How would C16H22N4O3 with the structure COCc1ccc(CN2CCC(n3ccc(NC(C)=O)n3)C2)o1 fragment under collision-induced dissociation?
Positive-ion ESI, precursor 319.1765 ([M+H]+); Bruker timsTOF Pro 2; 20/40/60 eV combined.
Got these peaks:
65.0391 3
67.0546 13
81.0338 4
82.0416 6
83.0491 7
95.0492 3
97.0652 52
125.0602 100
162.0918 53
195.1247 13
287.1506 18
319.1768 7
Ion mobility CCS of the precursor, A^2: 173.6
